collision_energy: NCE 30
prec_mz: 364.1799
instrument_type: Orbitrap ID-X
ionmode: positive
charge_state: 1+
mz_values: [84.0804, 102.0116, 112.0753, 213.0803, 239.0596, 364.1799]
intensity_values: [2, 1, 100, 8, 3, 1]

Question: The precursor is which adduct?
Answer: [M+H]+
Question: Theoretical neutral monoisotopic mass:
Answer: 363.1729
Question: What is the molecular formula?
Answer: C17H25N5O2S
Question: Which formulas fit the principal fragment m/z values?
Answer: 239.0596 C9H11N4O2S+, 213.0803 C8H13N4OS+, 112.0753 C6H10NO+
Question: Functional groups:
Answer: amide; urea; piperidine
Question: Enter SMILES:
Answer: C1(C(=O)Nc2nncs2)CCN(C(=O)NCC2CC3CCC2C3)CC1
Question: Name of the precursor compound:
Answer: N1-({bicyclo[2.2.1]heptan-2-yl}methyl)-N4-(1,3,4-thiadiazol-2-yl)piperidine-1,4-dicarboxamide
